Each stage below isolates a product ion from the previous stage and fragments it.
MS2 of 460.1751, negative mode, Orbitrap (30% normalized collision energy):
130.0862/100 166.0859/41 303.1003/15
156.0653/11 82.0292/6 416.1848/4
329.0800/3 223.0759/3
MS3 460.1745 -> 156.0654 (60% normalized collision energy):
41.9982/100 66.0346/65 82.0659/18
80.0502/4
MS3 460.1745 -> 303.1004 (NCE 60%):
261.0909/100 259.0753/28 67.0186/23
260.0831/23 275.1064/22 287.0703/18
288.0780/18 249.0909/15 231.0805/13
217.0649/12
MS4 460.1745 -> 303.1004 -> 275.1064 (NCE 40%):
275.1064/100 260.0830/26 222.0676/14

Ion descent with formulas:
C27H26NO6- -(C20H16O3)-> C7H10NO3-
C27H26NO6- -(C7H11NO3)-> C20H15O3- -(CO)-> C19H15O2-
Adduct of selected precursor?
[M-H]-
Neutral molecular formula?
C27H27NO6
Known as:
EiM07-29288
Annotation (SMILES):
Cc1oc2cc3oc(=O)c(CC(=O)NC(CC(C)C)C(=O)O)c(C)c3cc2c1-c1ccccc1
